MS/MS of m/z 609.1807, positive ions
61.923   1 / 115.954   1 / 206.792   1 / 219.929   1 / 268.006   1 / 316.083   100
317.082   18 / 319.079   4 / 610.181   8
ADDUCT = [2M+H]+
FORMULA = C15H16N2O3S
SMILES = CCC(C)(NC(=O)c1ccc(C(=O)O)cc1)c1nccs1
INSTRUMENT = Bruker timsTOF Pro 2
COLLISION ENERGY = 20/40 eV combined
CCS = 231.6
